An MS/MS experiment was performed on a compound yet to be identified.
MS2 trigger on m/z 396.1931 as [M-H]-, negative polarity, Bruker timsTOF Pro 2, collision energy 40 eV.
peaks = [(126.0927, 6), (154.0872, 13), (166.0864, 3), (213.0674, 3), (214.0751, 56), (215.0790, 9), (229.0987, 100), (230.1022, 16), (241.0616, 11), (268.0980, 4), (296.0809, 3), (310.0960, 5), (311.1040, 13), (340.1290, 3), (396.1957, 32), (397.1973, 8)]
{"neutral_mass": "397.2002", "precursor_ion": "C22H26N3O4-", "fragments": "311.1040 C17H15N2O4-; 241.0616 C13H9N2O3-; 229.0987 C13H13N2O2-; 214.0751 C12H10N2O2-; 154.0872 C8H12NO2-", "formula": "C22H27N3O4", "smiles": "COc1cc(OC)cc(-c2cccc(NC(=O)C3CC(=O)N(C(C)(C)C)C3)n2)c1"}
